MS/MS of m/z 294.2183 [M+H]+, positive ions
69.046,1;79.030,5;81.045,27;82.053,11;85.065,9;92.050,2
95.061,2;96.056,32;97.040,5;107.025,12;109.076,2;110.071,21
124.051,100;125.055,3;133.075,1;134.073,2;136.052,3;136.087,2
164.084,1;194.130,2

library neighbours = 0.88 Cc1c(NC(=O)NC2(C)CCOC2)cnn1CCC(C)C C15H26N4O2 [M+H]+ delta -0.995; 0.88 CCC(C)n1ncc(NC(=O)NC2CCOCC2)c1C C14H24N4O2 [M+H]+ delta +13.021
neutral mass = 293.2103
candidate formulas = C13H28FN3O3 (-1.5 ppm), C16H27N3O2 (+2.4 ppm), C14H32NO3P (-3.3 ppm), C11H28ClN7 (+5.3 ppm), C9H24FN9O (+7.6 ppm); 9 CHNOPSFCl formulas within 10 ppm
formula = C16H27N3O2
smiles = COC1(CC(=O)Nc2cnn(CCC(C)C)c2C)CCC1
instrument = Bruker timsTOF Pro 2
collision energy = 60 eV
ccs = 177.5
